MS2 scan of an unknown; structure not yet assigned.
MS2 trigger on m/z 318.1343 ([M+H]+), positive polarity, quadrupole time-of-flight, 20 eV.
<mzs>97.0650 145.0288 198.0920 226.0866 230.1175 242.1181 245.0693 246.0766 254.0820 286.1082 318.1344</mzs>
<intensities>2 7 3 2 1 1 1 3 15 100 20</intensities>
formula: C17H19NO5
name: 3-[(2S,4S)-4-methoxy-2-(methoxymethyl)pyrrolidine-1-carbonyl]-1H-isochromen-1-one
smiles: COCC1CC(OC)CN1C(=O)c1cc2ccccc2c(=O)o1
